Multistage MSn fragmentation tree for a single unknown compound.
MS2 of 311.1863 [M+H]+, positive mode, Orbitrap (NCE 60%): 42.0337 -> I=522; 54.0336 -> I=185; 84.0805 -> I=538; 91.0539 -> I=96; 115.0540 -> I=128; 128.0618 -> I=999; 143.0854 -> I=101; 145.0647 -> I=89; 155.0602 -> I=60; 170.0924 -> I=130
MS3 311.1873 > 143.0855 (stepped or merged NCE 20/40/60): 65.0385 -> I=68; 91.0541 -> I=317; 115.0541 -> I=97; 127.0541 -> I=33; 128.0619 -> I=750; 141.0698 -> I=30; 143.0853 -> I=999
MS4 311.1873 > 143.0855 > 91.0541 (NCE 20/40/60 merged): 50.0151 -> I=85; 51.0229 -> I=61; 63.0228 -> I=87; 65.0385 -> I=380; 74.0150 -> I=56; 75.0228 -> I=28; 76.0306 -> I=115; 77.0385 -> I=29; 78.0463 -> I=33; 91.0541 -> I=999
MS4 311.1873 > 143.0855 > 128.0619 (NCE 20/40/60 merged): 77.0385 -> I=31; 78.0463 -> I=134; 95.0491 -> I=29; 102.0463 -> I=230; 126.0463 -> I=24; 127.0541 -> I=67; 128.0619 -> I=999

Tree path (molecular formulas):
C18H23N4O+ -(C7H12N4O)-> C11H11+ -(C4H4)-> C7H7+
C18H23N4O+ -(C7H12N4O)-> C11H11+ -(CH3)-> C10H8+
What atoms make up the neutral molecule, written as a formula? C18H22N4O. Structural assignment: Cc1c(C(=O)N2CC=C(c3ccccc3)CC2)nnn1C(C)C.
